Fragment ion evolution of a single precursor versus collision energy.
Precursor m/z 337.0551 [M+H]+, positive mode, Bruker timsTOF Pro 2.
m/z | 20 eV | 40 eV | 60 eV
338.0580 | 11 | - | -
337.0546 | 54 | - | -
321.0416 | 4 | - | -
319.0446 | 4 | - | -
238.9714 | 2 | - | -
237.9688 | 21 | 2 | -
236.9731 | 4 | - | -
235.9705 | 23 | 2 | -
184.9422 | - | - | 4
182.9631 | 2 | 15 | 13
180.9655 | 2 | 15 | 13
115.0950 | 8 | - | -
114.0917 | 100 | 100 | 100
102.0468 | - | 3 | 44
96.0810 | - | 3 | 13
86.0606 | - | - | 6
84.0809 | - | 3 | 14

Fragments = 235.9705 C10H7BrNO+, 114.0917 C6H12NO+, 96.0810 C6H10N+, 84.0809 C5H10N+
Formula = C15H17BrN2O2
Smiles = Brc1ccccc1-c1cnc(CN2CCCC(O)C2)o1
Name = 1-{[5-(2-bromophenyl)-1,3-oxazol-2-yl]methyl}piperidin-3-ol
